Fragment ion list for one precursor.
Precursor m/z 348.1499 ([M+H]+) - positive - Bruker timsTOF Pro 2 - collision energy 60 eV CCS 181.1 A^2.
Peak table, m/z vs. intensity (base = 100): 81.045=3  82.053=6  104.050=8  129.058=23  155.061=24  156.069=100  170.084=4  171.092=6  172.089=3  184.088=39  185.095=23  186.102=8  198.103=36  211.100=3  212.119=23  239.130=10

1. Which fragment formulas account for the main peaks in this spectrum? 212.119 C13H14N3+, 198.103 C12H12N3+, 184.088 C11H10N3+, 156.069 C10H8N2+, 155.061 C10H7N2+
2. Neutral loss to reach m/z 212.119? C3H8N2O2S
3. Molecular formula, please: C16H21N5O2S
4. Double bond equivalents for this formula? 9
5. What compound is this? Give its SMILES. n1ccc(N2CCN(S(=O)(=O)N(C)C)CC2)nc1-c1ccccc1
